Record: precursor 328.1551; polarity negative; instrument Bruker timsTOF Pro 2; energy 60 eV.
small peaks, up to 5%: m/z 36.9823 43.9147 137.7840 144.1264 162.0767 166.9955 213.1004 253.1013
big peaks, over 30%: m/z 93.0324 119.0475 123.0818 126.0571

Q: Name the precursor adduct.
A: [M-H]-
Q: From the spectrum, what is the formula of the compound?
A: C16H24FNO5
Q: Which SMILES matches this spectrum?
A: O=C(O)C1CCC(C2CCN(C(=O)C3(F)CCOCC3)CC2)O1
